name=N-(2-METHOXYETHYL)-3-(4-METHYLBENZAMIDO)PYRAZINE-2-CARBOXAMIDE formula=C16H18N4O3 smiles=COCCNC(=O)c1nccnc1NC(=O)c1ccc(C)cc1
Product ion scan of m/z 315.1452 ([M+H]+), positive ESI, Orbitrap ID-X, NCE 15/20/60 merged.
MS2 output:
91.0538  18 | 109.0644  9 | 119.0487  100 | 119.0593  17 | 315.1441  10
